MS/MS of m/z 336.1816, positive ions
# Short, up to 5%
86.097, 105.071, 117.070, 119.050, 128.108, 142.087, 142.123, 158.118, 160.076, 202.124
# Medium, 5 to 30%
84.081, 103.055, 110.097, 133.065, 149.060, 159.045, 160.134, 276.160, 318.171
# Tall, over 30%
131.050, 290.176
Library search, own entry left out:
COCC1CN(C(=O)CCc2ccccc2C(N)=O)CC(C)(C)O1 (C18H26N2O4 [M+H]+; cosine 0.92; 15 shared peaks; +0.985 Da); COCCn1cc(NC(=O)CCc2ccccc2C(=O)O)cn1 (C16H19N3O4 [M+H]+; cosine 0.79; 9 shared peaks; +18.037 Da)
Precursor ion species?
[M+H]+
Molecular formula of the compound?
C18H25NO5
Fragmentation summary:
290.176 C17H24NO3+, 160.134 C8H18NO2+, 159.045 C10H7O2+, 149.060 C9H9O2+, 133.065 C9H9O+, 131.050 C9H7O+, 103.055 C8H7+, 84.081 C5H10N+
What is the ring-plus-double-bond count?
7
Enter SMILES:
COCC1CN(C(=O)CCc2ccccc2C(=O)O)CC(C)(C)O1
Which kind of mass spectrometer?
Bruker timsTOF Pro 2
Collision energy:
40 eV
Collision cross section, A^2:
180.2
